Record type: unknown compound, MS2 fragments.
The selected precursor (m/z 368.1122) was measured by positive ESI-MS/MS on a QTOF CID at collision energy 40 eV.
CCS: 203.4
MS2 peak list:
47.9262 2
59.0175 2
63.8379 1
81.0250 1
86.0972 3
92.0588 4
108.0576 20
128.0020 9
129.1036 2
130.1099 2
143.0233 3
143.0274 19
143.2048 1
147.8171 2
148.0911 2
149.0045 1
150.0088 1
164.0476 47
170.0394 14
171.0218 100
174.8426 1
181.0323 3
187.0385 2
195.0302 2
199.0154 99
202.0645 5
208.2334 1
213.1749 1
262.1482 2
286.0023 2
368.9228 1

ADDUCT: [M+H]+
NEUTRAL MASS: 367.1047
PRECURSOR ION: C15H19ClN5O4+
FRAGMENTS: 199.0154 C9H8ClO3+, 171.0218 C8H8ClO2+, 143.0274 C7H8ClO+
FORMULA: C15H18ClN5O4
GROUPS: carboxylic acid, amide, methoxy, benzene ring, aryl chloride
SMILES: COc1ccc(C(NC(=O)c2nnn(C(C)(C)C)n2)C(=O)O)cc1Cl
NAME: 2-[(2-tert-butyl-2H-1,2,3,4-tetrazol-5-yl)formamido]-2-(3-chloro-4-methoxyphenyl)acetic acid
